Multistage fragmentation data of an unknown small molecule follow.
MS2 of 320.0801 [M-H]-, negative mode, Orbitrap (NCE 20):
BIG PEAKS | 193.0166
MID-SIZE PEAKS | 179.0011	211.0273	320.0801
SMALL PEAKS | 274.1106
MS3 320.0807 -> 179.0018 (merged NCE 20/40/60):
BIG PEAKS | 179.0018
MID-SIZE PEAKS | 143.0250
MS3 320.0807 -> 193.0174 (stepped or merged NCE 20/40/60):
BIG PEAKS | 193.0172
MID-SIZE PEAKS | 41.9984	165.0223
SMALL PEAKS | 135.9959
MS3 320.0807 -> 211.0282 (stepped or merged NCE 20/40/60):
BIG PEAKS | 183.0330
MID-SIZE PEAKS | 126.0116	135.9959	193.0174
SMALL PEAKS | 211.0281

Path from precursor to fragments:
C15H15ClN3O3- -(C7H11NO2)-> C8H4ClN2O-
C15H15ClN3O3- -(C6H9NO2)-> C9H6ClN2O-
formula	C15H16ClN3O3
smiles	O=C(Cn1cnc2cc(Cl)ccc2c1=O)NCC1CCCO1
